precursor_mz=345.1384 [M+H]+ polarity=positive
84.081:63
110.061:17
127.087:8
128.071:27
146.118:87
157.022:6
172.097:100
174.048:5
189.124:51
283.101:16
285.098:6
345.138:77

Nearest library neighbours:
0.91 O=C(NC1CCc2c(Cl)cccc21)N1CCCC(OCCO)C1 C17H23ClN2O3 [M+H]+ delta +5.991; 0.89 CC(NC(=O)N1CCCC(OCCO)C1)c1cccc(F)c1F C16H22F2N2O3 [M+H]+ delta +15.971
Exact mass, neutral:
344.1303
Deduce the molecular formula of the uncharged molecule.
C16H22ClFN2O3
Precursor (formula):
C16H23ClFN2O3+
Fragmentation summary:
283.101 C14H17ClFN2O+; 189.124 C8H17N2O3+; 172.097 C8H14NO3+; 146.118 C7H16NO2+; 128.071 C6H10NO2+; 127.087 C6H11N2O+; 110.061 C6H8NO+; 84.081 C5H10N+
Proposed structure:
CC(NC(=O)N1CCCC(OCCO)C1)c1c(F)cccc1Cl
What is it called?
N-[1-(2-chloro-6-fluorophenyl)ethyl]-3-(2-hydroxyethoxy)piperidine-1-carboxamide
MS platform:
Bruker timsTOF Pro 2
CE:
20 eV
Collision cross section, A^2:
171.2
